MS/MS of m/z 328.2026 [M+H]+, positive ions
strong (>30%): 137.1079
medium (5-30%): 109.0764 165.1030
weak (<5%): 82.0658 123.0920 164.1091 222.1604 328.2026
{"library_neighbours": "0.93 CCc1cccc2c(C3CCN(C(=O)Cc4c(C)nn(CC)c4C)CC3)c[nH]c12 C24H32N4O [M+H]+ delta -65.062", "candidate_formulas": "C10H27FN7O2P (+1.6 ppm), C19H25N3O2 (+2.0 ppm), C14H26ClN7 (+4.6 ppm), C14H25F4N3O (+6.0 ppm), C17H24F3N3 (+9.4 ppm); 27 CHNOPSFCl formulas within 10 ppm", "formula": "C19H25N3O2", "precursor_ion": "C19H26N3O2+", "fragments": "165.1030 C9H13N2O+; 137.1079 C8H13N2+; 109.0764 C6H9N2+", "groups": "amide; benzene ring; pyrazole", "smiles": "CCn1nc(C)c(CC(=O)N2Cc3ccccc3OCC2C)c1C", "instrument": "Bruker timsTOF Pro 2", "collision_energy": "40 eV", "ccs": "180.6"}
